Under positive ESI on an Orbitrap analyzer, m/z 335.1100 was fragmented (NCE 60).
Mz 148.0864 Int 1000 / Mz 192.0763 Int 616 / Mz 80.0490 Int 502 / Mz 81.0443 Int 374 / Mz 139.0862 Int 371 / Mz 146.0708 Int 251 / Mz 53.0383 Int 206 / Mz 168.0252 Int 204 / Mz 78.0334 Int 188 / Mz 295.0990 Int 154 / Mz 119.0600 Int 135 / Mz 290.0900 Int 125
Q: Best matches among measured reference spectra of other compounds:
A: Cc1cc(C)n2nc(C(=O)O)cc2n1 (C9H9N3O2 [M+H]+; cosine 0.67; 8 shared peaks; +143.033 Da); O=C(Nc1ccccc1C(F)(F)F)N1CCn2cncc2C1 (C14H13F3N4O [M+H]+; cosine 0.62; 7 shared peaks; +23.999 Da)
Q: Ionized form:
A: [M+H]+
Q: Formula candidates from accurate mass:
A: C12H22Cl2F2N2O2 (+0.3 ppm), C9H18F3N4O4P (+2.8 ppm), C16H13F3N4O (-4.3 ppm), C8H23ClN6O2S2 (+4.4 ppm); 42 CHNOPSFCl formulas within 5 ppm
Q: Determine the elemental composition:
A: C16H13F3N4O
Q: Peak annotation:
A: 295.0990 C16H12FN4O+; 168.0252 C8H4F2NO+; 148.0864 C8H10N3+; 146.0708 C8H8N3+
